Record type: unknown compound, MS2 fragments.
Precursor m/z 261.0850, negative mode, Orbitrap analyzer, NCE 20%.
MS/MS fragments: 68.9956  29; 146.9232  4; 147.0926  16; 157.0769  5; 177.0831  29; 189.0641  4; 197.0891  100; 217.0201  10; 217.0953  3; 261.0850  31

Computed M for [M-H]-: 261.0850 + 1.0073 = 262.0923
Neutral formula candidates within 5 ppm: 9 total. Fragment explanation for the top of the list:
C9H18N4OS2 +0.3 ppm, 58%
C6H14ClF3N6 +0.8 ppm, 87%
C14H12F2N2O +1.9 ppm, 75%
C11H13F3N2O2 -2.4 ppm, 91%
m/z 189.0641 fits C8H8F3N2- from C11H13F3N2O2 but has no sub-formula in C6H14ClF3N6.
The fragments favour C11H13F3N2O2 (-2.4 ppm; RDBE 5).
Diagnostic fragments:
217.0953 C10H12F3N2-, loss of carbon dioxide (CO2)
197.0891 C10H11F2N2-, loss of CHFO2
189.0641 C8H8F3N2-, loss of C3H4O2
177.0831 C10H10FN2-, loss of CH2F2O2
157.0769 C10H9N2-, loss of CH3F3O2
147.0926 C9H11N2-, loss of C2HF3O2
68.9956 CF3-, loss of C10H12N2O2
Matched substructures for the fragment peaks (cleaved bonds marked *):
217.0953 *C(CC)n1nc(C(F)(F)F)c2c1CCC2
189.0641 *C(*)n1nc(C(F)(F)F)c2c1CCC2
147.0926 *c1nn(C(*)CC)c2c1CCC2
68.9956 *C(F)(F)F
Formula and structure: C11H13F3N2O2; CCC(C(=O)O)n1nc(C(F)(F)F)c2c1CCC2
